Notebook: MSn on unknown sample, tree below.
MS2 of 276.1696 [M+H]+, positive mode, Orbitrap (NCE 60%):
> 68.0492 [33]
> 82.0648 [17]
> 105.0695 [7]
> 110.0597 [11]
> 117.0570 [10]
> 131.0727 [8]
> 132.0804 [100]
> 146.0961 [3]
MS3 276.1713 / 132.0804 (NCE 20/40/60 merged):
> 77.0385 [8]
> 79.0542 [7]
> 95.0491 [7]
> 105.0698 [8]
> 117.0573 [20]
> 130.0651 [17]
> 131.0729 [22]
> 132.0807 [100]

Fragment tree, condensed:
C15H22N3O2+, minus C6H12N2O2 gives C9H10N+
1. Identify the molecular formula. C15H21N3O2
2. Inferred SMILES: O=C(CC1CNCC1O)NCc1cncc2c1CCC2
